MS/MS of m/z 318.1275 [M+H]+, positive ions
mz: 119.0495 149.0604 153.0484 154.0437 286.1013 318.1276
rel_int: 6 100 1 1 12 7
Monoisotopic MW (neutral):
317.1198
Neutral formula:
C16H19N3O2S
Any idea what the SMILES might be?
COCc1ccccc1C(=O)N1CCN(c2nccs2)CC1
Compound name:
1-[2-(methoxymethyl)benzoyl]-4-(1,3-thiazol-2-yl)piperazine
Instrument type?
Bruker timsTOF Pro 2
Which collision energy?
20 eV
Collision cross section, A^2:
165.8
